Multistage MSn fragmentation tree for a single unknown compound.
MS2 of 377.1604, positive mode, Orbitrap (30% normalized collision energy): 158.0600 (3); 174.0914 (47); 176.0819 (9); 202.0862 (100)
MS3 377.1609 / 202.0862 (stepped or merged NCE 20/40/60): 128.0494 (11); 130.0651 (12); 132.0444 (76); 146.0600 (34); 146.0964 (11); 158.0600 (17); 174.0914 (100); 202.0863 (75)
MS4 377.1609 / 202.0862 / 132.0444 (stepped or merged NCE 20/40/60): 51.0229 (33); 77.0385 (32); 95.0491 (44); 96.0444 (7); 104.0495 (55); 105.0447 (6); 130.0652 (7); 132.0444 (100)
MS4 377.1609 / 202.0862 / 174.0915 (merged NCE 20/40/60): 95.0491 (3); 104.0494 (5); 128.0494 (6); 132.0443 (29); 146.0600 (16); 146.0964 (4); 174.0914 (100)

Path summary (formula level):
C21H21N4O3+, minus C9H9N3O gives C12H12NO2+, minus C4H6O gives C8H6NO+
C21H21N4O3+, minus C9H9N3O gives C12H12NO2+, minus CO gives C11H12NO+
{"adduct": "[M+H]+", "formula": "C21H20N4O3", "smiles": "O=C(CCC1Cc2ccccc2NC1=O)Nc1c(-c2ccccc2)[nH][nH]c1=O"}
